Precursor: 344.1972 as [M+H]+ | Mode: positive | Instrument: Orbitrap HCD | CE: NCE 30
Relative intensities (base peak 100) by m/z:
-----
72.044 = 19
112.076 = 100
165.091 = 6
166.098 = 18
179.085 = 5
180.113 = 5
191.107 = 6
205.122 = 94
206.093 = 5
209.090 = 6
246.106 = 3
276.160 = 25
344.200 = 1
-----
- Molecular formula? C19H25N3O3
- Structure, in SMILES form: Cc1c(C)c2c(c(C)c1O)CCC(C)(C(=O)NCCn1cccn1)O2
